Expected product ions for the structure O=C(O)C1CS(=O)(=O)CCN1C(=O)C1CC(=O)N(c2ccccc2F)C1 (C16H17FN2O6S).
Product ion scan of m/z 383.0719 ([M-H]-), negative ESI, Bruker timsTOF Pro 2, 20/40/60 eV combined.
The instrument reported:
LARGE at m/z 82.029 [C4H4NO-],124.040 [C6H6NO2-],247.089 [C13H12FN2O2-].
MEDIUM at m/z 339.082 [C15H16FN2O4S-].
CCS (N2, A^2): 187.7
